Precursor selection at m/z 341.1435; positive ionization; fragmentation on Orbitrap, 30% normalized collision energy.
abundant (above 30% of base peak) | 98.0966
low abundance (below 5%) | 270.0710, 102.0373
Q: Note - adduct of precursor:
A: [M+H]+
Q: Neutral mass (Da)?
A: 340.1358
Q: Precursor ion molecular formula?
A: C18H21N4OS+
Q: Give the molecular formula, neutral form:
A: C18H20N4OS
Q: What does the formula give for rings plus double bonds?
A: 11
Q: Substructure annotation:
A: urea, benzene ring, thiophene, pyrazole
Q: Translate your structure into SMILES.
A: c1(-c2ccnn2C)ccc(CCNC(=O)NCc2cccs2)cc1
